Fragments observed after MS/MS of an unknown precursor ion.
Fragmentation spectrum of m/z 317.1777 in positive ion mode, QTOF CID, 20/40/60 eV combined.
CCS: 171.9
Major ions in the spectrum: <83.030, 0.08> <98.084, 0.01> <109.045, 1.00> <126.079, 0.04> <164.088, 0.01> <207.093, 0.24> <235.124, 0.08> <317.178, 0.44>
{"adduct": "[M+H]+", "formula": "C17H21FN4O", "smiles": "c1cccc(F)c1CN1CCCN(c2nc(C3CC3)no2)CC1"}
